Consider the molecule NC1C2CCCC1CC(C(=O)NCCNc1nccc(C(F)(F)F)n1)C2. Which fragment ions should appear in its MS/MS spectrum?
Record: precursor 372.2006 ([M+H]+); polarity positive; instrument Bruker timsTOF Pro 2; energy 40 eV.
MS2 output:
mass=67.0548;height=3
mass=77.0389;height=3
mass=79.0545;height=19
mass=91.0546;height=3
mass=93.0703;height=31
mass=96.0813;height=2
mass=121.1017;height=100
mass=131.0858;height=11
mass=138.1284;height=17
mass=149.0965;height=3
mass=190.0593;height=86
mass=192.1386;height=7
mass=207.0860;height=14
mass=209.1657;height=7
mass=337.1630;height=2
CCS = 192.5
